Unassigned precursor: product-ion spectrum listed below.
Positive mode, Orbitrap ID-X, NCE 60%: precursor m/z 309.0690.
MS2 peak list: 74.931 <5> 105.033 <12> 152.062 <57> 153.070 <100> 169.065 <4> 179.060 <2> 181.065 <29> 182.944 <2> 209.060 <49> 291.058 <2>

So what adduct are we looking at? [M+H]+
Which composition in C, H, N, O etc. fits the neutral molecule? C17H12N2O2S
Predicted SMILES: O=C(Nc1nccs1)c1ccc(C(=O)c2ccccc2)cc1
